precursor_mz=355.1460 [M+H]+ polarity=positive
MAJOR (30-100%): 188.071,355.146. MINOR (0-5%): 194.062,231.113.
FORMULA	C20H19FN2O3
FRAGMENTS	231.113 C13H15N2O2+, 188.071 C11H10NO2+
GROUPS	amide, lactam, benzene ring, aryl fluoride
SMILES	c1c(C(=O)N2CCOc3cccc(F)c3C2)ccc2c1NC(=O)C2(C)C
INSTRUMENT	Bruker timsTOF Pro 2
COLLISION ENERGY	20 eV
CCS	183.5
